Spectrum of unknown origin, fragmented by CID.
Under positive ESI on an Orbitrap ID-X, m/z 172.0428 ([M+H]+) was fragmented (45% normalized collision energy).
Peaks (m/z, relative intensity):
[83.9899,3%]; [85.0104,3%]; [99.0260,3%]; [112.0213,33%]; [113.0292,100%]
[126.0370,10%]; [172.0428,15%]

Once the [M+H]+ adduct is accounted for, M = 172.0428 - 1.0073 = 171.0355 Da.
Within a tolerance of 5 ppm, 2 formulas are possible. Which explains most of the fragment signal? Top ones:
C7H9NO2S +0.7 ppm, 100%
C5H3F2N5 -0.7 ppm, 0%
Annotation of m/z 113.0292 as C5H7NS+ requires C7H9NO2S; C5H3F2N5 cannot supply it.
Note: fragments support C7H9NO2S best. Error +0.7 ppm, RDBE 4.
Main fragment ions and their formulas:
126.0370 C6H8NS+, loss of formic acid (or H2O + CO) (CH2O2)
113.0292 C5H7NS+, loss of C2H3O2
112.0213 C5H6NS+, loss of acetic acid (C2H4O2)
Rough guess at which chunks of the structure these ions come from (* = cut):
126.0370 *CCc1scnc1C
113.0292 *Cc1scnc1C
112.0213 *Cc1scnc1C
The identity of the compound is Cc1ncsc1CCC(=O)O, formula C7H9NO2S.
